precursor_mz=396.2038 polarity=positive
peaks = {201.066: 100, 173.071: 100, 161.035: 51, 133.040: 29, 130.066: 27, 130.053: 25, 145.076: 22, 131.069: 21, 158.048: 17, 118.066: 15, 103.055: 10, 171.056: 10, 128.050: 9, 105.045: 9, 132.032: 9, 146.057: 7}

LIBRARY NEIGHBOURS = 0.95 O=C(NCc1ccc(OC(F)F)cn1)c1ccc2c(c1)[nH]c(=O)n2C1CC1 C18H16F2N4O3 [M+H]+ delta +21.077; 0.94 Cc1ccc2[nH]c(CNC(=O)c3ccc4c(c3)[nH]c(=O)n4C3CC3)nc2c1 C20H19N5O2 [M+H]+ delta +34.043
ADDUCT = [M+H]+
CANDIDATE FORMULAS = C14H31ClN7O2P (0.0 ppm), C21H25N5O3 (+2.0 ppm), C19H24F3N5O (+8.2 ppm), C21H30FNO3S (+8.8 ppm); 63 CHNOPSFCl formulas within 10 ppm
FORMULA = C21H25N5O3
FRAGMENTS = 201.066 C11H9N2O2+; 173.071 C10H9N2O+; 161.035 C8H5N2O2+
SMILES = C(C)(C)c1nc(C2CCN(C(=O)c3ccc4c(c3)[nH]c(=O)n4C3CC3)CC2)no1
INSTRUMENT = Bruker timsTOF Pro 2
COLLISION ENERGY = 60 eV
CCS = 207.2
